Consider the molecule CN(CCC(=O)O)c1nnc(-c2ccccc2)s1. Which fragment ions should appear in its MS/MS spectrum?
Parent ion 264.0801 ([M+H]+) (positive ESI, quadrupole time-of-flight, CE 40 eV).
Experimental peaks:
Strong: 161.0175 [C8H5N2S+] 103.0421
Medium: 192.0596 [C9H10N3S+] 204.0595 [C10H10N3S+] 131.0609 89.0172 77.0387 [C6H5+]
Weak: 134.0068 119.0608 73.0292 [C3H5O2+]
